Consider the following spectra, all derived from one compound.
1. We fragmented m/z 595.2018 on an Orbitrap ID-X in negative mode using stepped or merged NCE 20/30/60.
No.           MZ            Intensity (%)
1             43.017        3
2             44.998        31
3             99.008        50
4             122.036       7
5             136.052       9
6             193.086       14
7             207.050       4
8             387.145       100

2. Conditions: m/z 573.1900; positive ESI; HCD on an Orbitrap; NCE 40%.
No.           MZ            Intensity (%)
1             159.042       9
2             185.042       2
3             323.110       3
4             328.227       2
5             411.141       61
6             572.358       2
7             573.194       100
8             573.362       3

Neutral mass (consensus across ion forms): 550.2036 from 595.2018 as [M+HCOO]-; 550.2008 from 573.1900 as [M+Na]+
formula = C27H34O12
fragments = from the [M+HCOO]- precursor, 193.086 C11H13O3-; 136.052 C8H8O2-; 122.036 C7H6O2-; 99.008 C4H3O3-; 44.998 CHO2-
class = Lignans, neolignans and related compounds > Lignan glycosides
np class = Shikimates and Phenylpropanoids; Lignans
name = Tracheloside
smiles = COc1ccc(CC2COC(=O)C2(O)Cc2ccc(OC3OC(CO)C(O)C(O)C3O)c(OC)c2)cc1OC
